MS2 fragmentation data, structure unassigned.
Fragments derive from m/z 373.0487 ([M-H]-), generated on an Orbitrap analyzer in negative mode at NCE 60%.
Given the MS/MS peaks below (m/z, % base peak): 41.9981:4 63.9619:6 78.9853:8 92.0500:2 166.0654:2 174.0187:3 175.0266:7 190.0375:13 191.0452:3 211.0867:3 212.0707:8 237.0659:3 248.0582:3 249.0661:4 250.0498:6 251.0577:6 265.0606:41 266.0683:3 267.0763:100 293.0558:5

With [M-H]- as the ion type, we get M = 373.0487 + 1.0073 = 374.0560.
97 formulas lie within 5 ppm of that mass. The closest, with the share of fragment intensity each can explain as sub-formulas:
C9H17F2N6O2PS2 -0.1 ppm, 100%
C10H11FN8O5S +0.7 ppm, 100%
C12H15ClN6O4S -1.1 ppm, 100%
C17H14N2O6S -3.4 ppm, 100%
Fragment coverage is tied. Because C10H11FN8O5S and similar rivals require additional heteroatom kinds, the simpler C17H14N2O6S is chosen (-3.4 ppm; RDBE 12).
Sub-formulas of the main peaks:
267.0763 C15H11N2O3-, loss of C2H2O3S
265.0606 C15H9N2O3-, loss of C2H4O3S
250.0498 C15H8NO3-, loss of C2H5NO3S
78.9853 CH3O2S-, loss of C16H10N2O4
63.9619 O2S-, loss of C17H13N2O4
To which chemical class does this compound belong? Benzopyrans / 1-benzopyrans
This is Iguratimod (C17H14N2O6S): CS(=O)(=O)Nc1cc2occ(NC=O)c(=O)c2cc1Oc1ccccc1
